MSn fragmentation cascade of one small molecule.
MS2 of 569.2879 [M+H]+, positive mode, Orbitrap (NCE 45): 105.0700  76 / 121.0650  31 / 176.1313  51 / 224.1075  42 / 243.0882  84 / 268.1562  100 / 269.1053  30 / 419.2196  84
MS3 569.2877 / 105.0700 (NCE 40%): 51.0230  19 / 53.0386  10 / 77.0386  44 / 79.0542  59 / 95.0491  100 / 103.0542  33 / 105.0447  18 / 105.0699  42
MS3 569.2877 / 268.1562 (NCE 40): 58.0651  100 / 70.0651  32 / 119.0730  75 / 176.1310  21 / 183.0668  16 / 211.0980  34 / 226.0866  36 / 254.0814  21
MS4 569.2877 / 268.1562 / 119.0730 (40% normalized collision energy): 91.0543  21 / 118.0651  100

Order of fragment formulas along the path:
C32H37N6O4+, minus C24H28N6O4 gives C8H9+
C32H37N6O4+, minus C17H19NO4 gives C15H18N5+, minus C7H9N4 gives C8H9N+
{"formula": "C32H36N6O4", "class": "Piperazines", "smiles": "COc1cc(OC)ccc1N(C(=O)Oc1c(C)cccc1C)c1ccnc(Nc2ccc(N3CCN(C)CC3)cc2)n1", "name": "WH-4-023"}
